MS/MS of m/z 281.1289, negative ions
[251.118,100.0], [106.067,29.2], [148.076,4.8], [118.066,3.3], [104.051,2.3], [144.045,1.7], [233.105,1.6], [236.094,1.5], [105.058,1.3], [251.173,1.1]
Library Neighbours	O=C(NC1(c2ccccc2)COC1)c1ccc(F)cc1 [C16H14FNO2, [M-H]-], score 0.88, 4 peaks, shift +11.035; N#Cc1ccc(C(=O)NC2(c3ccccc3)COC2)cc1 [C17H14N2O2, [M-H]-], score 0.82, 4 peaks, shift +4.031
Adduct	[M-H]-
Candidate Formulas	C14H22ClF3 (-0.1 ppm), C12H18F4N2O (+2.3 ppm), C17H18N2O2 (-2.3 ppm), C9H20ClFN6O (-3.3 ppm); 22 CHNOPSFCl formulas within 10 ppm
Formula	C17H18N2O2
Fragments	251.118 C16H15N2O-, 148.076 C9H10NO-, 118.066 C8H8N-, 106.067 C7H8N-
Smiles	O=C(NC1(c2ccccc2)COC1)c1[nH]ccc1C1CC1
Name	3-cyclopropyl-N-(3-phenyloxetan-3-yl)-1H-pyrrole-2-carboxamide
Instrument	Bruker timsTOF Pro 2
Collision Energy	20/40/60 eV combined
Ccs	171.5
